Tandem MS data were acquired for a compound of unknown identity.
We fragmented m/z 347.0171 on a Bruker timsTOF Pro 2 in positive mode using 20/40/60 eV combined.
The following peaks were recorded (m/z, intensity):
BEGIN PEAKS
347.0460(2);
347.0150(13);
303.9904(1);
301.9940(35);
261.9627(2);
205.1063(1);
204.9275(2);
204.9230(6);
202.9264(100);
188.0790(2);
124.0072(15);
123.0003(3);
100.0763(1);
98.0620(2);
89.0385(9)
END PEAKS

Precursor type [M+H]+; M(neutral) = 347.0171 - 1.0073 = 346.0098 Da.
The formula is C13H16BrClN2O2 (+4.2 ppm, RDBE 6).
Key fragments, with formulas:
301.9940 C12H14BrClNO+, loss of formamide (or NH3 + CO) (CH3NO)
202.9264 C7H5BrCl+, loss of C6H12N2O2
124.0072 C7H5Cl+, loss of C6H12BrN2O2
89.0385 C7H5+, loss of C6H12BrClN2O2
Proposed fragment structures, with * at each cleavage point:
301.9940 *C1C(C)OCCN1Cc1ccc(Cl)cc1Br
202.9264 *Cc1ccc(Cl)cc1Br
124.0072 *Cc1ccc(Cl)cc1*
Structure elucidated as CC1OCCN(Cc2ccc(Cl)cc2Br)C1C(N)=O; its formula is C13H16BrClN2O2.
